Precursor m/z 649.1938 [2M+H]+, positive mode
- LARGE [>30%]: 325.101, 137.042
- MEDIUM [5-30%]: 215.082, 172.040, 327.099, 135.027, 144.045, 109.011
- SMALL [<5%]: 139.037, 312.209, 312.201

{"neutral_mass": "324.0932", "formula": "C18H16N2O2S", "precursor_ion": "C36H33N4O4S2+", "fragments": "325.101 C18H17N2O2S+; 215.082 C12H11N2O2+; 172.040 C10H6NO2+; 137.042 C8H9S+; 135.027 C8H7S+", "smiles": "O=C(NCCSc1ccccc1)c1cc2ccccc2c(=O)[nH]1", "instrument": "Bruker timsTOF Pro 2", "collision_energy": "20/40/60 eV combined", "ccs": "252.5"}
